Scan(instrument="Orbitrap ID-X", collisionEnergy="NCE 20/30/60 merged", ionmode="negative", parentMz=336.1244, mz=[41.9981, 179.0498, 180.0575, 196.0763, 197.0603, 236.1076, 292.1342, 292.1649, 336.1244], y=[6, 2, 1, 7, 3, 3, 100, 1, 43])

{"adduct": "[M-H]-", "formula": "C20H19NO4", "smiles": "O=C(O)c1ccccc1-c1ccccc1C(=O)NC1CC2CCC1O2"}
